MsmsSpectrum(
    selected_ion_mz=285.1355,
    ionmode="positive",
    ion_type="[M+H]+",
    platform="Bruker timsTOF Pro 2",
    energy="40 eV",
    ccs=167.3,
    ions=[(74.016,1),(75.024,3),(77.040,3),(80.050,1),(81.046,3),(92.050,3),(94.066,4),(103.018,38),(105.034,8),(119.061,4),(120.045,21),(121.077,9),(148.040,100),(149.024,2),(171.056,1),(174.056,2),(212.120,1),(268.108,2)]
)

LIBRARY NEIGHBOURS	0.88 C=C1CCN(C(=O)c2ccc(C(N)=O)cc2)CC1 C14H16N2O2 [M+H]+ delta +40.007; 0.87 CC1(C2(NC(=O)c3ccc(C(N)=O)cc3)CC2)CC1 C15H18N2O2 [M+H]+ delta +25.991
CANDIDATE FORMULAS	C8H16N10S (+0.7 ppm), C15H16N4O2 (+3.2 ppm), C12H20N4O2S (-8.7 ppm); 26 CHNOPSFCl formulas within 10 ppm
FORMULA	C15H16N4O2
PRECURSOR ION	C15H17N4O2+
DIAGNOSTIC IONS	105.034 = benzoyl, 77.040 = phenyl
SMILES	NC(=O)c1ccc(C(=O)N2CCCC2c2cn[nH]c2)cc1
